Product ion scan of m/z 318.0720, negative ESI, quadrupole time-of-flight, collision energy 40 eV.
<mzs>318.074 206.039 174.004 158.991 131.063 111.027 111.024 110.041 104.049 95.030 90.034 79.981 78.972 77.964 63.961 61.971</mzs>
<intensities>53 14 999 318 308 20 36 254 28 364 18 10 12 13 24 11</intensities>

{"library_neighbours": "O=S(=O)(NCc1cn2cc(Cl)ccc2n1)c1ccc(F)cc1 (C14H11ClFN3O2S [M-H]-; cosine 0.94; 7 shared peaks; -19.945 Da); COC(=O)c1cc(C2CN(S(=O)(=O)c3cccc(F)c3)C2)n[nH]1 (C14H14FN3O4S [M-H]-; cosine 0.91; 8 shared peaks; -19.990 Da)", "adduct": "[M-H]-", "formula": "C15H14FN3O2S", "fragments": "174.004 C6H5FNO2S-, 95.030 C6H4F-", "smiles": "Cc1cccc2nc(CNS(=O)(=O)c3ccc(F)cc3)cn12"}
